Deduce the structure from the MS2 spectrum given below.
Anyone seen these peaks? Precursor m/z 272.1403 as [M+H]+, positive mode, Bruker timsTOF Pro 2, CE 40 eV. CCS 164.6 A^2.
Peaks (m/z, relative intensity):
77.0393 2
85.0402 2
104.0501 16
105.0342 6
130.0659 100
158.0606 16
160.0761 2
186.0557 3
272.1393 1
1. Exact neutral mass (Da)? 271.1321
2. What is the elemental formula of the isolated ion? C15H18N3O2+
3. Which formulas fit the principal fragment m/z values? 158.0606 C10H8NO+, 130.0659 C9H8N+
4. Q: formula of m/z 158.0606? C10H8NO+
5. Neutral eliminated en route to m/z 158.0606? C5H10N2O
6. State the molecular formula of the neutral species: C15H17N3O2
7. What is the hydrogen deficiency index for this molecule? 9
8. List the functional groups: amide, primary amine, benzene ring, pyrrolidine
9. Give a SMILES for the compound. Cc1nc(-c2ccccc2)oc1C(=O)N1CCC(N)C1
